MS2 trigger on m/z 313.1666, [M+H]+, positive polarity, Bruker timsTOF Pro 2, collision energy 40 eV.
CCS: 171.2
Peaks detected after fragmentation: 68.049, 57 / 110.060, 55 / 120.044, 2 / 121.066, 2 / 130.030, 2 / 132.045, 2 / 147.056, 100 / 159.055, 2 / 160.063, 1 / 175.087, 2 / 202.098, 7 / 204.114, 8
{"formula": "C17H20N4O2", "smiles": "CCN(Cc1nc2ccccc2c(=O)[nH]1)Cc1c(C)noc1C"}
